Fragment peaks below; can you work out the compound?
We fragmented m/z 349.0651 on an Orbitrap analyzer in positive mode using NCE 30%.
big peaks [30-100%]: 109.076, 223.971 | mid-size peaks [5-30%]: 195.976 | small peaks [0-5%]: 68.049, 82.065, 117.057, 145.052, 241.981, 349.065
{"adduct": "[M+H]+", "formula": "C15H17BrN4O", "smiles": "Cn1cc(CCNC(=O)c2cc(Br)cnc2C2CC2)cn1"}
